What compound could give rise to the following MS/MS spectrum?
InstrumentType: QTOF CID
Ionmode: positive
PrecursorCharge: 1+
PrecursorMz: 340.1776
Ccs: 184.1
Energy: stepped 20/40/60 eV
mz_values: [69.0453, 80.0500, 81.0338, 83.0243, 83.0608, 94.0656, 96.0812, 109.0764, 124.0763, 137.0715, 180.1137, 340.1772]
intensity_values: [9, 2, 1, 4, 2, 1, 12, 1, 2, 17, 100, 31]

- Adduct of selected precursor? [M+H]+
- Give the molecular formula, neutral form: C18H21N5O2
- Annotated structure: Cc1noc(C2CCN(CCC(=O)Nc3ccccc3C#N)CC2)n1
